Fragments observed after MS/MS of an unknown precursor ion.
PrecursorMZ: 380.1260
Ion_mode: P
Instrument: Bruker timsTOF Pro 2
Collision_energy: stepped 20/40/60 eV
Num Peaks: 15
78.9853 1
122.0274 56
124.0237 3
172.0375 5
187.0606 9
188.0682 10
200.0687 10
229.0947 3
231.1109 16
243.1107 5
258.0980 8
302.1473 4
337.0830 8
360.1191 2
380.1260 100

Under [M+H]+, neutral M equals 380.1260 - 1.0073 = 379.1187 Da.
Of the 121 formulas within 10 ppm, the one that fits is C15H20F3N3O3S (+2.6 ppm, RDBE 6).
Interpreting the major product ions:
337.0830 C13H16F3N2O3S+, loss of C2H5N
302.1473 C14H19F3N3O+, loss of CH2O2S
243.1107 C12H14F3N2+, loss of C3H7NO3S
231.1109 C11H14F3N2+, loss of C4H7NO3S
229.0947 C11H12F3N2+, loss of C4H9NO3S
200.0687 C10H9F3N+, loss of C5H12N2O3S
188.0682 C9H9F3N+, loss of C6H12N2O3S
172.0375 C8H5F3N+, loss of C7H16N2O3S
122.0274 C3H8NO2S+, loss of C12H13F3N2O
Cleaved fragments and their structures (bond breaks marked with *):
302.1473 *N(C)CC(=O)N1CCN(c2cccc(C(F)(F)F)c2)CC1
231.1109 *N1CCN(c2cccc(C(F)(F)F)c2)CC1
229.0947 *N1CCN(c2cccc(C(F)(F)F)c2)CC1
122.0274 *CN(C)S(C)(=O)=O
Candidate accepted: CN(CC(=O)N1CCN(c2cccc(C(F)(F)F)c2)CC1)S(C)(=O)=O, C15H20F3N3O3S.
